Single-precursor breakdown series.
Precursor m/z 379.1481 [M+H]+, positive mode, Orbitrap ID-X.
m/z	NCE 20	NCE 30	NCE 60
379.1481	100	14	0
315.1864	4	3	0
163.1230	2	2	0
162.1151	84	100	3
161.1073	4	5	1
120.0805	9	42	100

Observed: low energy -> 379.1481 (C19H24FN2O3S+) base peak; high energy -> 120.0805 (C8H10N+) base peak.
Note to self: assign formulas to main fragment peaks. 162.1151 C10H14N2+, 120.0805 C8H10N+. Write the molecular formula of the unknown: C19H23FN2O3S. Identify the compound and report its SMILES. O=S(=O)(CCCOc1ccc(F)cc1)N1CCN(c2ccccc2)CC1.
